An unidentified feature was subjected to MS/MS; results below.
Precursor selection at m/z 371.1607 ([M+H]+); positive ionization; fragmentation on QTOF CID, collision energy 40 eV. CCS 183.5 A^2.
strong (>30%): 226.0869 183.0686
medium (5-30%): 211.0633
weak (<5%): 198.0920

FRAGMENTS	226.0869 C14H12NO2+; 211.0633 C13H9NO2+; 183.0686 C12H9NO+
FORMULA	C20H22N2O5
RDBE	11
SMILES	COc1cccc(Nc2ccccc2C(=O)N2CCOC(CC(=O)O)C2)c1
